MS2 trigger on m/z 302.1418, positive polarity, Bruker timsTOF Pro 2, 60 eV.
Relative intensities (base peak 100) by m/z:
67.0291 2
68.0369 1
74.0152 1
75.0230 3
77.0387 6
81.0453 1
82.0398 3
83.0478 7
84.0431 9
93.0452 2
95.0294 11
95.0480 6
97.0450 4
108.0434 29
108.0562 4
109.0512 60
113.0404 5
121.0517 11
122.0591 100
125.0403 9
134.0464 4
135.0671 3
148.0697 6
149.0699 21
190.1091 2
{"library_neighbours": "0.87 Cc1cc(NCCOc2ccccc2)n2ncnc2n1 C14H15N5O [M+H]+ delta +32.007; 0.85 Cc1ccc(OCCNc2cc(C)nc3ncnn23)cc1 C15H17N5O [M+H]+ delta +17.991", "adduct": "[M+H]+", "neutral_mass": "301.1339", "formula": "C15H16FN5O", "smiles": "Cc1cc(NCC(C)Oc2cccc(F)c2)n2ncnc2n1"}
